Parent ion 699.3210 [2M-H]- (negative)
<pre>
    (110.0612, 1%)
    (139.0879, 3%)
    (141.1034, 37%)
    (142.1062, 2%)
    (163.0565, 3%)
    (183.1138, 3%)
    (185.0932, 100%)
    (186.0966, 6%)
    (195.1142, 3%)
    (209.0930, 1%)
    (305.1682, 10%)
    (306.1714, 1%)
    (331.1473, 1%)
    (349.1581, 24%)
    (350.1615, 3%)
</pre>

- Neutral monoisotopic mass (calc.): 350.1642
- Provide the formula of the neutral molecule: C18H23FN2O4
- Write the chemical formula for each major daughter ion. 185.0932 C8H13N2O3-; 183.1138 C9H15N2O2-; 163.0565 C10H8FO-; 141.1034 C7H13N2O-; 139.0879 C7H11N2O-
- Deduced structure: CNC(=O)C1CCC(C(=O)O)N(C(=O)CCCc2ccc(F)cc2)C1
- MS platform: Bruker timsTOF Pro 2
- Which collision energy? 60 eV
- Collision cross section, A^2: 262.2
